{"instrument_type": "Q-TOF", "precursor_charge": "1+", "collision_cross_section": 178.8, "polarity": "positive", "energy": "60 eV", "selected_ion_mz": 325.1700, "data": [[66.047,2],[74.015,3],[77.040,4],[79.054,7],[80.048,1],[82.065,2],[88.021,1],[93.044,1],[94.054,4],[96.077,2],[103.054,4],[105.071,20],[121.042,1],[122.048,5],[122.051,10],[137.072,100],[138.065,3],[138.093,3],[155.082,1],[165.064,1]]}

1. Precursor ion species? [M+H]+
2. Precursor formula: C15H25N4O2S+
3. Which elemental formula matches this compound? C15H24N4O2S
4. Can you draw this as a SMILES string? CC(C)c1cc(C(=O)N2CSCC2C(=O)NC(C)(C)C)n[nH]1
